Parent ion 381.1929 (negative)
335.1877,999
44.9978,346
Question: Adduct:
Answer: [M+HCOO]-
Question: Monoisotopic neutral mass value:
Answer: 336.1950
Question: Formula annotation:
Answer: C20H24N4O
Question: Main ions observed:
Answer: 335.1877 C20H23N4O-
Question: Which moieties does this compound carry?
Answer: amide; benzene ring; piperidine
Question: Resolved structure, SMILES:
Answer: Cc1cccc(NC(=O)C2CCN(c3ccc(C4CC4)nn3)CC2)c1
Question: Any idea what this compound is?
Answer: 1-(6-cyclopropylpyridazin-3-yl)-N-(3-methylphenyl)piperidine-4-carboxamide
Question: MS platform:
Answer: Orbitrap ID-X
Question: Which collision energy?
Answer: 15% (normalized)
